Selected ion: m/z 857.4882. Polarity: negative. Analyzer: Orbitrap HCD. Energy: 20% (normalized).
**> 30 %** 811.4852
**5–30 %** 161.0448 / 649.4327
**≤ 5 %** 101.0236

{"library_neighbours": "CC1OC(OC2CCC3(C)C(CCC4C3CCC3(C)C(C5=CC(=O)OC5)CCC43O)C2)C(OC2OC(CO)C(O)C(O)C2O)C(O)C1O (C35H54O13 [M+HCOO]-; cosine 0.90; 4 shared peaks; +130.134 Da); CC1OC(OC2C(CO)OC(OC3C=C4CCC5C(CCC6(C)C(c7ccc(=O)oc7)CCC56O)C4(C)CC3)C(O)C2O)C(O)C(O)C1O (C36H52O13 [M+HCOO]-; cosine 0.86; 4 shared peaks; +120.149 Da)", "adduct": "[M+HCOO]-", "neutral_mass": "812.4922", "formula": "C43H72O14", "fragments": "811.4852 C43H71O14-, 161.0448 C6H9O5-, 101.0236 C4H5O3-", "class": "Lipids and lipid-like molecules > Prenol lipids", "np_class": "Terpenoids / Triterpenoids / Oleanane triterpenoids", "smiles": "COC1C=C2C3CC(C)(C)CCC3(CO)C(O)CC2(C)C2(C)CCC3C(C)(CO)C(OC4OC(C)C(O)C(OC5OC(CO)C(O)C(O)C5O)C4O)CCC3(C)C12", "main_family": "Apiaceae"}
